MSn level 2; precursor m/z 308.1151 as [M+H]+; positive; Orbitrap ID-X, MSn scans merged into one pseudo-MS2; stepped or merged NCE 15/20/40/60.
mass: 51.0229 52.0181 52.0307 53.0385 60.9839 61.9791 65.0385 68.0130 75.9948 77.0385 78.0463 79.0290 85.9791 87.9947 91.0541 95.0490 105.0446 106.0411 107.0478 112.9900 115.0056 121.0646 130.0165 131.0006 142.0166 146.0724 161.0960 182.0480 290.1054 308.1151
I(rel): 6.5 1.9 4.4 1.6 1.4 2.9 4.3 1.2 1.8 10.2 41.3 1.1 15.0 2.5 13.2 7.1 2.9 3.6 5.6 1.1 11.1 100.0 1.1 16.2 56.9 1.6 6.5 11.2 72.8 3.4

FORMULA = C15H18ClN3O2
PRECURSOR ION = C15H19ClN3O2+
FRAGMENTS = 290.1054 C15H17ClN3O+; 142.0166 C5H5ClN3+; 121.0646 C8H9O+; 91.0541 C7H7+; 78.0463 C6H6+
NEUTRAL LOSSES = H2O (water) to 290.1054
RDBE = 8
GROUPS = alcohol, methoxy, benzene ring, pyrimidine, aryl chloride
SMILES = COc1ccc(CC(C)(O)CNc2ncc(Cl)cn2)cc1
